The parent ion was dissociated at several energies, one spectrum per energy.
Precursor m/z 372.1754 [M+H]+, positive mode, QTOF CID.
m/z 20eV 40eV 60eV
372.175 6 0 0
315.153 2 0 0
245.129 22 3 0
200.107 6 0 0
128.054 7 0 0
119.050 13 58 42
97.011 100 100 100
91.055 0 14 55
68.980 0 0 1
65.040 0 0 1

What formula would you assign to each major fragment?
245.129 C14H17N2O2+; 119.050 C8H7O+; 97.011 C5H5S+; 91.055 C7H7+
Assigned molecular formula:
C20H25N3O2S
Enter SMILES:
Cc1ccc(C(=O)N2CCC(NC(=O)N(C)Cc3cccs3)CC2)cc1
State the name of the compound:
3-methyl-1-[1-(4-methylbenzoyl)piperidin-4-yl]-3-[(thiophen-2-yl)methyl]urea
